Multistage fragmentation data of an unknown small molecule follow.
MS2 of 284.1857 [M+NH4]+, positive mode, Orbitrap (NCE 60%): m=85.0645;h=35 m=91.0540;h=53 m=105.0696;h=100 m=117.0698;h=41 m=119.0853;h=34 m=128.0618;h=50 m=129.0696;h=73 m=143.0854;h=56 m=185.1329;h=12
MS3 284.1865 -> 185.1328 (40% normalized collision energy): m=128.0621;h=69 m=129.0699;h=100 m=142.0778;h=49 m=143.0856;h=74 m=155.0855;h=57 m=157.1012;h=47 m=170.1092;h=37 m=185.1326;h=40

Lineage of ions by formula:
C15H26NO4+ -(CH9NO4)-> C14H17+
- Elemental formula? C15H22O4
- What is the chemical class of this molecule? Prenol lipids / Terpene lactones
- Natural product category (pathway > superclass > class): Terpenoids > Sesquiterpenoids > Germacrane sesquiterpenoids
- Enter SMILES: C=C1C(=O)OC2CC(C)=C(C(C)CCCO)C(O)C12
- Give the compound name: britannilactone
